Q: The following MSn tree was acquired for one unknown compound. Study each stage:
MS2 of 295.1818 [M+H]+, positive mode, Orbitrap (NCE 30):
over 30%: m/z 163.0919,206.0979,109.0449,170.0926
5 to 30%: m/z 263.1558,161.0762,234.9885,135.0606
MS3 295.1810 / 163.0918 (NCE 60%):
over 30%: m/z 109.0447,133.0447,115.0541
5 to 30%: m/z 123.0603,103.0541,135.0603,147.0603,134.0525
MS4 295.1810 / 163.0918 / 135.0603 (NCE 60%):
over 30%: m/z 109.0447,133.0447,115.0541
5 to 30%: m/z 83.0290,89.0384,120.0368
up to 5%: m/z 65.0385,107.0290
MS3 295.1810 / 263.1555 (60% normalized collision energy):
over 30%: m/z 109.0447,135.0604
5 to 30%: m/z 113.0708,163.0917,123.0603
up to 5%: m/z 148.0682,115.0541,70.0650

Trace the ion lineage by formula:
C16H24FN2O2+, minus C5H12N2O2 gives C11H12F+, minus C2H4 gives C9H8F+
C16H24FN2O2+, minus CH4O gives C15H20FN2O+
{"formula": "C16H23FN2O2", "smiles": "COCC(C)NC(=O)N1CCC(Cc2ccc(F)cc2)C1"}
